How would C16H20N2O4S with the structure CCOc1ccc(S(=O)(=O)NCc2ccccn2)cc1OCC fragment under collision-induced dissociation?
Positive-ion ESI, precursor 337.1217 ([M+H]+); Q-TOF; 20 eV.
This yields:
S (> 30 %): [337.1222 [C16H21N2O4S+]; 171.0229; 165.0915 [C10H13O2+]; 229.0537 [C10H13O4S+]]
M (5–30 %): [319.1118 [C16H19N2O3S+]; 181.0864]
W (≤ 5 %): [107.0607 [C6H7N2+]; 153.0549; 271.1445]
CCS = 184.1
